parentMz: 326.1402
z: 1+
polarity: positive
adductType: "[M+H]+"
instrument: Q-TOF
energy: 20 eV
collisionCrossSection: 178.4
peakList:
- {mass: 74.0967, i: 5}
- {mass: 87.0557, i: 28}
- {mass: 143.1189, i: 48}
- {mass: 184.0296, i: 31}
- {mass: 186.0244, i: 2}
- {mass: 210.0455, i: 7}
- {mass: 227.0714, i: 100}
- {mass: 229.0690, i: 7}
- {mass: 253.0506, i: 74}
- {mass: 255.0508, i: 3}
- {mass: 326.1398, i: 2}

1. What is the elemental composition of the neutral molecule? C12H19N7O2S
2. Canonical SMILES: Cc1nn2c(SCCNC(=O)NC(C)(C)C)nnc2nc1O
